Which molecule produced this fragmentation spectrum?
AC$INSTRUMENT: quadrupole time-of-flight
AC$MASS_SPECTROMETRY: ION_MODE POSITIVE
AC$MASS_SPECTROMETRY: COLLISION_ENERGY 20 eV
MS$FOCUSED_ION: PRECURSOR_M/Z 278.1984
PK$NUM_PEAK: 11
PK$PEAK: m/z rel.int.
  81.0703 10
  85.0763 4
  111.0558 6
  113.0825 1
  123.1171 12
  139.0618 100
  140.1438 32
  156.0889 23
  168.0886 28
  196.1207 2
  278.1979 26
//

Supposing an [M+H]+ ion, M works out to 278.1984 - 1.0073 = 277.1911 Da.
At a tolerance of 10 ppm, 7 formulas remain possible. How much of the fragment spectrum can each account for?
C11H24FN5O2 -1.0 ppm, 28%
C12H28N3O2P -2.9 ppm, 26%
C14H23N5O +3.1 ppm, 88%
C11H27N5OS -9.0 ppm, 27%
Fragments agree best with C14H23N5O, which has 6 rings plus double bonds and a +3.1 ppm error.
MS2 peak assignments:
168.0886 C6H10N5O+, loss of C8H14
156.0889 C5H10N5O+, loss of C9H14
140.1438 C9H18N+, loss of C5H6N4O
139.0618 C5H7N4O+, loss of C9H17N
123.1171 C9H15+, loss of C5H9N5O
111.0558 C5H7N2O+, loss of C9H17N3
81.0703 C6H9+, loss of C8H15N5O
Fragment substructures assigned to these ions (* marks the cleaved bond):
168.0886 *C(*)NC(=O)Nc1nnn(C)c1C
156.0889 *NC(=O)Nc1nnn(C)c1C
140.1438 *NC1CC1C1CCCCC1
139.0618 *C(=O)Nc1nnn(C)c1C
Record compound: 3-(2-cyclohexylcyclopropyl)-1-(1,5-dimethyl-1H-1,2,3-triazol-4-yl)urea [C14H23N5O] N(C(=O)NC1CC1C1CCCCC1)c1nnn(C)c1C
